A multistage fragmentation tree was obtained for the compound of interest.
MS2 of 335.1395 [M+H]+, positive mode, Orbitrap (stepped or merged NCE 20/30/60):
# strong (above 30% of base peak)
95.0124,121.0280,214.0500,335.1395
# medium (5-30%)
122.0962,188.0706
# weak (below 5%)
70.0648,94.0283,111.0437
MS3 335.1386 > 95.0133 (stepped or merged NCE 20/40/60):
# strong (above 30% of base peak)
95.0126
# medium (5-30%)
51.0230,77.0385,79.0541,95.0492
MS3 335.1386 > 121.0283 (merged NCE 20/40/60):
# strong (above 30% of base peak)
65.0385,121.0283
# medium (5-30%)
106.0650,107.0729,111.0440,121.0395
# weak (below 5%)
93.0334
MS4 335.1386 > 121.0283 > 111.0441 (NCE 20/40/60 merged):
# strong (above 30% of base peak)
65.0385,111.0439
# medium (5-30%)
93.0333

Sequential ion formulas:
C20H19N2O3+ -(C15H16N2O)-> C5H3O2+
- Deduce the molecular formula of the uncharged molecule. C20H18N2O3
- Structure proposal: Cc1cc(C)cc(NC(=O)c2ccc(NC(=O)c3ccco3)cc2)c1
- Any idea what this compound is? N-{4-[(3,5-dimethylanilino)carbonyl]phenyl}-2-furamide
